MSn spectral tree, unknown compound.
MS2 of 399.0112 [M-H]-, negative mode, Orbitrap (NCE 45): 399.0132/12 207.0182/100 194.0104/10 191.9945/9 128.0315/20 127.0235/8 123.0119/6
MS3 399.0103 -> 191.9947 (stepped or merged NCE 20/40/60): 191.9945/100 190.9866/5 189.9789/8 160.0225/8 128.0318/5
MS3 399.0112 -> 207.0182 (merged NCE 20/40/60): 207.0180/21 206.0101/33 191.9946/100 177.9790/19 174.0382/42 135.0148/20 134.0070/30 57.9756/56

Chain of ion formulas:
C16H13F2N2O2S3- -(C7H7F2NO2S)-> C9H6NS2-
C16H13F2N2O2S3- -(C6H4F2NO2S)-> C10H9NS2-
{"formula": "C16H14F2N2O2S3", "smiles": "CCc1nc(-c2cc(S(=O)(=O)Nc3ccc(F)cc3F)c(C)s2)cs1"}
